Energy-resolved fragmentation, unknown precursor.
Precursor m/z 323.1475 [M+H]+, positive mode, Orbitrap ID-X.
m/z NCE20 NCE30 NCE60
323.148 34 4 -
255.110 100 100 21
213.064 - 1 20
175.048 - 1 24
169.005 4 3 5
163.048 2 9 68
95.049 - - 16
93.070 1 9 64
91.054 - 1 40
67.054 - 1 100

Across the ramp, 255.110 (C13H14F3N2+) is the base peak at the low end and 67.054 (C5H7+) at the high end.
Question: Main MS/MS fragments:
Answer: 255.110 C13H14F3N2+; 213.064 C10H8F3N2+; 175.048 C7H6F3N2+; 163.048 C6H6F3N2+; 93.070 C7H9+; 91.054 C7H7+; 67.054 C5H7+
Question: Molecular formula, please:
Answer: C16H17F3N4
Question: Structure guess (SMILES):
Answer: FC(F)(F)c1ccnc(N2C3CCC2CC(n2cccn2)C3)c1
